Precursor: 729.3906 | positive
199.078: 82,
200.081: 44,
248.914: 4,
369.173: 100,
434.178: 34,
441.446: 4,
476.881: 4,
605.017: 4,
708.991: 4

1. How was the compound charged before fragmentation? [2M+H]+
2. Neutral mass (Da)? 364.1899
3. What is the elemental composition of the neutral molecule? C21H24N4O2
4. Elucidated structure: c1ccccc1-c1oc(C)c(C)c1C(=O)N1CCN(c2cnn(C)c2)CC1
5. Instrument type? Bruker timsTOF Pro 2
6. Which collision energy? 40 eV
7. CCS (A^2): 270.9
